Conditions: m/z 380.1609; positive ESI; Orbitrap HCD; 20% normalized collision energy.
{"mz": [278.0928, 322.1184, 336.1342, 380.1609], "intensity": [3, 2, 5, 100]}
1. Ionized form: [M+H]+
2. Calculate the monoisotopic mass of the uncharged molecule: 379.1532
3. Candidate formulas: C12H23FN7O4P (+0.8 ppm), C21H21N3O4 (+1.1 ppm), C9H24F3N9S2 (-3.2 ppm), C18H28ClF2NOS (-3.2 ppm), C20H26ClNO4 (-3.7 ppm); 44 CHNOPSFCl formulas within 5 ppm
4. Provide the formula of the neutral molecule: C21H21N3O4
5. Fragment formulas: 336.1342 C19H18N3O3+
6. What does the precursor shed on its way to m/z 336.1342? C2H4O
7. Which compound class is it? Organoheterocyclic compounds > Diazanaphthalenes > Benzodiazines
8. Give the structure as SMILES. C#Cc1cccc(Nc2ncnc3cc(OCCOC)c(OCCO)cc23)c1
